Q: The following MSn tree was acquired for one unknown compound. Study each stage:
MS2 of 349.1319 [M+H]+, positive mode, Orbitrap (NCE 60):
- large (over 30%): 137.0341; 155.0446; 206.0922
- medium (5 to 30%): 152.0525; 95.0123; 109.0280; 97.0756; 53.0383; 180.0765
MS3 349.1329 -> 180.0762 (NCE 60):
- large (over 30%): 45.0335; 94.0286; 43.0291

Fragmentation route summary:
C16H21N4O3S+ -(C8H11NOS)-> C8H10N3O2+
1. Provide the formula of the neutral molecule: C16H20N4O3S
2. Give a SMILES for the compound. Cn1nc(C(=O)N2CCN(CC(O)c3cccs3)CC2)ccc1=O
